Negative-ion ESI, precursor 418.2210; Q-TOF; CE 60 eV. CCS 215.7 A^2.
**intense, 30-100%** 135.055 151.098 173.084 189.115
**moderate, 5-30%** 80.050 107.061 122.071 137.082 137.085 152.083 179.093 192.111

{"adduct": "[M+HCOO]-", "neutral_mass": "373.2226", "precursor_ion": "C19H28N7O4-", "fragments": "189.115 C10H13N4-, 179.093 C8H11N4O-, 173.084 C9H9N4-, 152.083 C7H10N3O-, 151.098 C7H11N4-, 135.055 C7H7N2O-, 122.071 C6H8N3-, 107.061 C6H7N2-", "formula": "C18H27N7O2", "rdbe": "9", "groups": "amide; alcohol; aniline nitrogen; pyrrolidine; imidazole; pyrimidine", "smiles": "CN(C)c1cc(N2CC(O)CC2CNC(=O)CCc2nccn2C)ncn1"}
